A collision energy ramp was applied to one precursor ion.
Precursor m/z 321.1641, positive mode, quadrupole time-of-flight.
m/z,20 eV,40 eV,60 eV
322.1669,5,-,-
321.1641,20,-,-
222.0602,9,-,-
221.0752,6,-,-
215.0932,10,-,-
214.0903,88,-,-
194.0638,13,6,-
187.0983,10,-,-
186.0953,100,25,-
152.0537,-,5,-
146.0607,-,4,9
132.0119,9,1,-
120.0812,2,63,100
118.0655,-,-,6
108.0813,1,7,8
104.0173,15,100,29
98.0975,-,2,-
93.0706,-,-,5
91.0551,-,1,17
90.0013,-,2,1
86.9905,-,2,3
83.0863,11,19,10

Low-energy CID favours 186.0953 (C9H16NOS+), whereas high-energy CID favours 120.0812 (C8H10N+).
Q: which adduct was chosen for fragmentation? [M+H]+
Formula: C17H24N2O2S
Structure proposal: Cc1ccc(NC(=O)CSCC(=O)NC2CCCC2C)cc1
